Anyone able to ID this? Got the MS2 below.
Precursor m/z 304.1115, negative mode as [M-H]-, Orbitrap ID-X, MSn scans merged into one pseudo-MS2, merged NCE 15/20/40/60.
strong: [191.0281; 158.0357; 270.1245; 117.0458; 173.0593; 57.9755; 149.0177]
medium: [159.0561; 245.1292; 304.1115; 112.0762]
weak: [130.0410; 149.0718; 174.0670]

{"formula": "C15H19N3O2S", "smiles": "CC(=O)Nc1ccc(NC(=S)NC(=O)C2CCCC2)cc1", "name": "N-{[4-(acetylamino)phenyl]carbamothioyl}cyclopentanecarboxamide"}
